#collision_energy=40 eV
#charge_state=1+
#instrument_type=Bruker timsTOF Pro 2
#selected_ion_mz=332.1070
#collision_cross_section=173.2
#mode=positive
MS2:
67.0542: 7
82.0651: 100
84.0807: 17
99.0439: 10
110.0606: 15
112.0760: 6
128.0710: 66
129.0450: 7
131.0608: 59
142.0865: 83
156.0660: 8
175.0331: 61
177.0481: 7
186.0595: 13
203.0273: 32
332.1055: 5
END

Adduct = [M+H]+
Formula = C16H17N3O3S
Smiles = O=C(O)C1CCN(C(=O)CSc2ncnc3ccccc23)CC1
Name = 1-[2-(quinazolin-4-ylsulfanyl)acetyl]piperidine-4-carboxylic acid
